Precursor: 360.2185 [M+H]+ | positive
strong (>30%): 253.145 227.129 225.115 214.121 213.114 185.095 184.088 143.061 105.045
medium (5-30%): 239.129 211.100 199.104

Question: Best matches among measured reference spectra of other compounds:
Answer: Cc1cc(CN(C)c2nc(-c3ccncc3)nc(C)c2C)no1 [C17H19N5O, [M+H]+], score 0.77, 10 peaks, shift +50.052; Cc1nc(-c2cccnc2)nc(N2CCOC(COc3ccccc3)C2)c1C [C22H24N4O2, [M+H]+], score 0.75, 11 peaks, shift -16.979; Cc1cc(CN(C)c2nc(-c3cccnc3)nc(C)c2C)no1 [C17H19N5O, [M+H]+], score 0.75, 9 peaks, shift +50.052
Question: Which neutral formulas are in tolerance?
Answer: C22H25N5 (+0.6 ppm), C19H34FNS2 (-1.2 ppm), C21H29NO4 (+4.4 ppm), C10H29N7O7 (-4.5 ppm), C18H33NO4S (-5.0 ppm); 31 CHNOPSFCl formulas within 10 ppm
Question: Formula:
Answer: C22H25N5
Question: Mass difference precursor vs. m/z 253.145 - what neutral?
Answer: C7H9N
Question: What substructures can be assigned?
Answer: pyridine; piperidine; pyrimidine
Question: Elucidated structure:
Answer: Cc1nc(-c2cccnc2)nc(N2CCC(Cc3cccnc3)CC2)c1C
Question: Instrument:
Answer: Bruker timsTOF Pro 2
Question: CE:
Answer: 60 eV
Question: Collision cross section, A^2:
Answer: 184.6
